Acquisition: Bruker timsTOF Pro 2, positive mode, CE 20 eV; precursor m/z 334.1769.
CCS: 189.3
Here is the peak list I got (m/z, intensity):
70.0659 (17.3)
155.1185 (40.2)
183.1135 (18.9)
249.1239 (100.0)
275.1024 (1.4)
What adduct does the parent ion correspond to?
[M+H]+
Give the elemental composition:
C17H23N3O4
Canonical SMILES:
Cc1cc(NC(=O)C2CCCN2C(=O)NC(C)C)ccc1C(=O)O
